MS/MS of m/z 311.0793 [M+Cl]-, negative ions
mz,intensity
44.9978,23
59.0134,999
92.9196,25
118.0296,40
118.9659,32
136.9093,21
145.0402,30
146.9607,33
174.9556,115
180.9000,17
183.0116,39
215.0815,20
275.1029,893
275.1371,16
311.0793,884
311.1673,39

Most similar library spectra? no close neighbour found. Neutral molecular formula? C14H16N2O4. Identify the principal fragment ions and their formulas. 118.0296 C7H4NO-; 59.0134 C2H3O2-. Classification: Benzopyrans / 1-benzopyrans. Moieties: amide; alcohol; nitrile; benzene ring. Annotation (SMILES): CC(=O)N(O)C1c2cc(C#N)ccc2OC(C)(C)C1O. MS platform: Orbitrap ID-X. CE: merged NCE 15/20/30/60.
